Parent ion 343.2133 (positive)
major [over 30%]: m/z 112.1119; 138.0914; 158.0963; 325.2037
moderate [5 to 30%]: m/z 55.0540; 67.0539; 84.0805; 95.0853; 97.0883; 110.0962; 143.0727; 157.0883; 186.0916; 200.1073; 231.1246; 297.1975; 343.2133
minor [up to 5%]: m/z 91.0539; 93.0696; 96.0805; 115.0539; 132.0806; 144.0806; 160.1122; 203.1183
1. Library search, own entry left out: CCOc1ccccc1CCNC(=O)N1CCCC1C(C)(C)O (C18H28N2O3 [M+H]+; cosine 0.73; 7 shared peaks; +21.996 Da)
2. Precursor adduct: [M+H]+
3. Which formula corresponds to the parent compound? C19H26N4O2
4. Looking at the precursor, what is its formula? C19H27N4O2+
5. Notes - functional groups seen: amide; alcohol; benzene ring; pyrrolidine
6. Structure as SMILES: Cc1ccc(-n2nnc(CC(=O)N3CCCC3C(C)(C)O)c2C)cc1
7. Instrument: Orbitrap ID-X
8. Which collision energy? stepped or merged NCE 20/30/60
